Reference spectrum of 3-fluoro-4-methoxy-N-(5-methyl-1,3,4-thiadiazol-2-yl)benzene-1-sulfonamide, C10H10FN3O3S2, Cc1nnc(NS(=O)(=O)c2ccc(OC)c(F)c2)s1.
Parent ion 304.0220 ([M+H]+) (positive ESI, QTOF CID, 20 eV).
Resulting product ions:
125.040 14 C7H6FO+
141.035 11
153.046 4
189.002 100 C7H6FO3S+
259.044 6
304.023 76 C10H11FN3O3S2+
